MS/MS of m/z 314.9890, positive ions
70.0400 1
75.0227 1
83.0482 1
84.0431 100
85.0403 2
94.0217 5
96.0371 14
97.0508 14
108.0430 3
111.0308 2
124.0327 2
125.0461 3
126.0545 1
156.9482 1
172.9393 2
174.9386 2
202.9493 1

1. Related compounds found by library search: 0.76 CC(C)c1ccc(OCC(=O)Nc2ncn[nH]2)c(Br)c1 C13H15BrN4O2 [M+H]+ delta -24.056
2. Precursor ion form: [M+H]+
3. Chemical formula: C10H8BrFN4O2
4. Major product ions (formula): 97.0508 C3H5N4+; 96.0371 C6H5F+; 94.0217 C6H3F+
5. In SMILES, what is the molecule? C(Oc1ccc(Br)cc1F)C(=O)Nc1nnc[nH]1
6. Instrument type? Bruker timsTOF Pro 2
7. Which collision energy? 60 eV
8. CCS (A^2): 165.5
